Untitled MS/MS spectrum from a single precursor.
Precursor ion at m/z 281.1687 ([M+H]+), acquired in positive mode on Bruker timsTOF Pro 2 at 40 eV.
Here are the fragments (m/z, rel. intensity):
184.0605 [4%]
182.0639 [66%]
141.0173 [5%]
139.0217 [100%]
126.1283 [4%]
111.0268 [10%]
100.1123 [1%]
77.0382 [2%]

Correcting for [M+H]+, the parent compound comes out at 281.1687 - 1.0073 = 280.1614 Da.
Tolerance 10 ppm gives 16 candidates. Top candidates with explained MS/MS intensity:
C15H24N2OS +1.7 ppm, 95%
C10H19F3N6 -3.2 ppm, 3%
C12H22F2N2O3 +5.6 ppm, 2%
C11H24N2O6 -7.2 ppm, 2%
C8H21FN8S +7.3 ppm, 8%
C15H24N2OS (+1.7 ppm, RDBE 5) gives the best fit to the product ions.
Interpreting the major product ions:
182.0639 C9H12NOS+, loss of C6H13N
139.0217 C7H7OS+, loss of C8H18N2
126.1283 C8H16N+, loss of C7H9NOS
111.0268 C6H7S+, loss of C9H18N2O
All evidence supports C15H24N2OS with the connectivity C(CN1CCCC(C)C1)NC(=O)c1cc(C)sc1C.
